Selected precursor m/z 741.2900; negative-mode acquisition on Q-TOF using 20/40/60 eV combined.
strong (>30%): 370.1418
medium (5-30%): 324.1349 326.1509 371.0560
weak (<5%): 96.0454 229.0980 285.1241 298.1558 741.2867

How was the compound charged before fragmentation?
[2M-H]-
Based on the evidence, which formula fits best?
C19H21N3O5
Write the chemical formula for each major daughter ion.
370.1418 C19H20N3O5-; 326.1509 C18H20N3O3-; 324.1349 C18H18N3O3-; 285.1241 C16H17N2O3-
Elucidated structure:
C(=O)(c1cccc(NC(=O)c2oc(C)nc2C)c1)N1CCCCC1C(=O)O
